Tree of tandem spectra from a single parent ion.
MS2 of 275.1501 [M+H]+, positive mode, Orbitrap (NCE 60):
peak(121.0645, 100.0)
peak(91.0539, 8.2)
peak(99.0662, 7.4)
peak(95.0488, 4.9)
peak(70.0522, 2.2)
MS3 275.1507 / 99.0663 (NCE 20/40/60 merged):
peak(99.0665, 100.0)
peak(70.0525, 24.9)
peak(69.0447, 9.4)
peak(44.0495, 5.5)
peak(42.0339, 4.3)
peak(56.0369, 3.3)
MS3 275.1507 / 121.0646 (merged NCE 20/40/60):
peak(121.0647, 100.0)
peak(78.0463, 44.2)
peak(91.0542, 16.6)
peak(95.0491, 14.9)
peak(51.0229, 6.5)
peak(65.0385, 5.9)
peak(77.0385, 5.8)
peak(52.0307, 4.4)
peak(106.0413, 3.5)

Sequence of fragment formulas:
C14H19N4O2+, minus C11H12O2 gives C3H7N4+
C14H19N4O2+, minus C6H10N4O gives C8H9O+
formula: C14H18N4O2
smiles: COc1ccc(CC(C)C(=O)Nc2cn(C)nn2)cc1
